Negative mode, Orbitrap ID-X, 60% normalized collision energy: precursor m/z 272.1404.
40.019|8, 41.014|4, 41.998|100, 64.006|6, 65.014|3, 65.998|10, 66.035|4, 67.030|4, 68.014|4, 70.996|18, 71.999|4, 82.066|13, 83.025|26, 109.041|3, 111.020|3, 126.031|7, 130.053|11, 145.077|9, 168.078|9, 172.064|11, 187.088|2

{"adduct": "[M-H]-", "formula": "C15H19N3O2", "fragments": "168.078 C7H10N3O2-, 126.031 C4H4N3O2-, 83.025 C3H3N2O-, 41.998 CNO-, 40.019 C2H2N-", "name": "Mavacamten", "smiles": "CC(Nc1cc(=O)n(C(C)C)c(=O)[nH]1)c1ccccc1"}
